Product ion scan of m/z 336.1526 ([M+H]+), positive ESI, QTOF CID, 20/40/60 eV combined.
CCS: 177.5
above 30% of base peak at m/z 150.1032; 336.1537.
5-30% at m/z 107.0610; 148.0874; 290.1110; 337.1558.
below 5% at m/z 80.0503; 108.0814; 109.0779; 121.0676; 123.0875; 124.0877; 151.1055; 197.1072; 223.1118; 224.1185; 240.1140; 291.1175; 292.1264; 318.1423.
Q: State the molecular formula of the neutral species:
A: C17H19F2N3O2
Q: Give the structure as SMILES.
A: Cc1cnc(N2CCOC(c3ccc(OC(F)F)cc3)C2)nc1C
